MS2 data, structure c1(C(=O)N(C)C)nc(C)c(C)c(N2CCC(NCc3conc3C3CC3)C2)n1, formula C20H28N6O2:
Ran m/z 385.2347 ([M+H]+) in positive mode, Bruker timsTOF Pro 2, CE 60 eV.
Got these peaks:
[70.065, 7.8] "C4H8N+",[93.045, 11.6] "C5H5N2+",[94.065, 7.3] "C6H8N+",[105.044, 9.1] "C6H5N2+",[121.076, 8.6] "C7H9N2+",[122.071, 9.4] "C6H8N3+",[134.072, 17.4] "C7H8N3+",[146.071, 14.7] "C8H8N3+",[148.085, 8.8] "C8H10N3+",[157.076, 11.5] "C10H9N2+",[163.098, 100.0] "C8H11N4+",[174.103, 20.1] "C10H12N3+",[175.101, 11.6],[191.129, 22.6] "C10H15N4+",[219.125, 13.9] "C11H15N4O+",[264.181, 10.3] "C13H22N5O+".
CCS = 185.0
